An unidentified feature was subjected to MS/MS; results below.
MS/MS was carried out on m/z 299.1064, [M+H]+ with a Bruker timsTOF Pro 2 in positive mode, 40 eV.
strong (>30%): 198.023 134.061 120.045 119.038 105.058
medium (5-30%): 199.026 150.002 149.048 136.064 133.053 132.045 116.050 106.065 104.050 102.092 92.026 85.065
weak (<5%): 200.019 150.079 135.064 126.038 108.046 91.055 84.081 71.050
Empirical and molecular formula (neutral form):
C13H18N2O4S
Canonical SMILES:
CS(=O)(=O)Nc1ccccc1C(=O)NCC1CCCO1
